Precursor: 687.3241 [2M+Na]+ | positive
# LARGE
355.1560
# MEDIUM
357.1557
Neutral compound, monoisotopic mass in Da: 332.1671. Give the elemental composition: C17H24N4OS. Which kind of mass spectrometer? Bruker timsTOF Pro 2. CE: 20 eV. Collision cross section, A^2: 257.5.
